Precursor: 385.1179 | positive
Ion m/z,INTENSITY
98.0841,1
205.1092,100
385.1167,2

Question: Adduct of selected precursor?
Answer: [M+H]+
Question: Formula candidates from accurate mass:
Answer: C18H17ClN6O2 (+1.2 ppm), C16H30ClO2PS2 (-1.9 ppm), C13H22F5O5P (-4.9 ppm), C19H20N4OS2 (+7.2 ppm), C19H22ClFO5 (-8.7 ppm); 160 CHNOPSFCl formulas within 10 ppm
Question: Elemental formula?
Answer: C18H17ClN6O2
Question: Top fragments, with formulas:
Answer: 205.1092 C10H13N4O+
Question: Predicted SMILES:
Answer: O=C(c1cnccn1)N1CCN(Cc2nc(-c3ccc(Cl)cc3)no2)CC1
Question: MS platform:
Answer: Bruker timsTOF Pro 2
Question: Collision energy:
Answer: 20 eV
Question: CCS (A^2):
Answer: 199.8
